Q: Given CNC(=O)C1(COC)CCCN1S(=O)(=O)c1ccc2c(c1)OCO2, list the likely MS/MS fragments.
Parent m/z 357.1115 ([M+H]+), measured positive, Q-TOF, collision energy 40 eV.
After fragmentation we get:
80.0494[30] [C5H6N+]
82.0653[190] [C5H8N+]
85.0652[33] [C5H9O+]
98.0600[47] [C5H8NO+]
112.0760[83] [C6H10NO+]
114.0919[999] [C6H12NO+]
121.0290[622] [C7H5O2+]
123.0923[37] [C7H11N2+]
137.0236[180]
168.9959[44] [C7H5O3S+]
184.9912[316] [C7H5O4S+]
CCS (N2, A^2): 175.1
